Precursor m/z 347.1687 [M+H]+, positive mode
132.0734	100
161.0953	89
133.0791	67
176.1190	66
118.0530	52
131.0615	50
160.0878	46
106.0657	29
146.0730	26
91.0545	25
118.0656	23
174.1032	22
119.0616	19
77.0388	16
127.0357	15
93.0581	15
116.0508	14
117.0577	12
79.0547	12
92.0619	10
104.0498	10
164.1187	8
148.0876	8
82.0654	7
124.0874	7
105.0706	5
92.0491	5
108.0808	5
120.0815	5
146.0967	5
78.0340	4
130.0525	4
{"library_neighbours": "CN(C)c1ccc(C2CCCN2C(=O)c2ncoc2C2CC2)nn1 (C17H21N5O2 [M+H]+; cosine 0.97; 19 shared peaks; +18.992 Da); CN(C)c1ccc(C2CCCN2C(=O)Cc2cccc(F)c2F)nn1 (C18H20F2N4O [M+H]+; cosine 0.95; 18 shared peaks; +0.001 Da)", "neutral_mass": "346.1605", "formula": "C18H20F2N4O", "precursor_ion": "C18H21F2N4O+", "fragments": "118.0656 C8H8N+; 118.0530 C7H6N2+; 91.0545 C7H7+", "diagnostic_ions": "91.0545 = benzyl/tropylium; 77.0388 = phenyl", "smiles": "CN(C)c1ccc(C2CCCN2C(=O)Cc2c(F)cccc2F)nn1", "instrument": "Bruker timsTOF Pro 2", "collision_energy": "60 eV", "ccs": "179.4"}
